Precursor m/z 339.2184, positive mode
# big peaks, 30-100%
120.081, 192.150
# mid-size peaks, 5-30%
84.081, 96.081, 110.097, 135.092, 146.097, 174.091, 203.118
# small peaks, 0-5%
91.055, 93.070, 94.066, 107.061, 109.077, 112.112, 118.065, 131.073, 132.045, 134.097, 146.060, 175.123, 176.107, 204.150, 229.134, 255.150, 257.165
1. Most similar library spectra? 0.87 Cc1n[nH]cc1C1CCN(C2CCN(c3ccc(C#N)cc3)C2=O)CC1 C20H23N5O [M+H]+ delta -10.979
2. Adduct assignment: [M+H]+
3. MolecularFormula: C20H26N4O
4. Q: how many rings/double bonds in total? 10
5. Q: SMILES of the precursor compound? Cc1ccc(N2CCC(N3CCC(c4c[nH]nc4C)CC3)C2=O)cc1
6. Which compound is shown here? 3-[4-(3-methyl-1H-pyrazol-4-yl)piperidin-1-yl]-1-(4-methylphenyl)pyrrolidin-2-one
7. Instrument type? Bruker timsTOF Pro 2
8. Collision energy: 40 eV
9. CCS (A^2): 193.3
